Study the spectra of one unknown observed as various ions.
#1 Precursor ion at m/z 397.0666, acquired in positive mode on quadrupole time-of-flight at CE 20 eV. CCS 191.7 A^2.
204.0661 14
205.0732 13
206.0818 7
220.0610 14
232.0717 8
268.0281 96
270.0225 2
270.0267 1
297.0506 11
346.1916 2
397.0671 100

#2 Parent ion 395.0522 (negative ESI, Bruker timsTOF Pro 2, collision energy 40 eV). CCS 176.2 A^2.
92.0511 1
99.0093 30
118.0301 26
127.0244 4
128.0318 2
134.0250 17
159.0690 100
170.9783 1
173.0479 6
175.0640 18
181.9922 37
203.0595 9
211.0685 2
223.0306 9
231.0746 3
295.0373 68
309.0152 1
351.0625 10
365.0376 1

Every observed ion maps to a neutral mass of 396.0593 from 397.0666 as [M+H]+; 396.0595 from 395.0522 as [M-H]-.
Q: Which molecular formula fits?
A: C17H14F2N2O5S
Q: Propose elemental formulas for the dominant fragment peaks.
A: from the [M+H]+ precursor, 268.0281 C11H10NO5S+
Q: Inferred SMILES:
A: O=C(O)C1CC(=O)N(c2ccc(S(=O)(=O)Nc3c(F)cccc3F)cc2)C1
